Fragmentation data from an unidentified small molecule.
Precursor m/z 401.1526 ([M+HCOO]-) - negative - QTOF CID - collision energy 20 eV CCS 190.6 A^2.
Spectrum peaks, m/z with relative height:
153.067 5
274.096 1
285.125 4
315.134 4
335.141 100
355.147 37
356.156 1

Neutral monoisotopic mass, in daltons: 356.1548
Q: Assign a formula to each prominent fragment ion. 355.147 C17H21F2N2O4-; 335.141 C17H20FN2O4-; 315.134 C17H19N2O4-; 285.125 C16H17N2O3-; 153.067 C7H9N2O2-
Parent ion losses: CH2O2 (formic acid from the adduct) to 355.147
Which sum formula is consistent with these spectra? C17H22F2N2O4
Candidate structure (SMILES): O=C(NCc1ccc2c(c1)OCCCO2)C1COCCN1CC(F)F
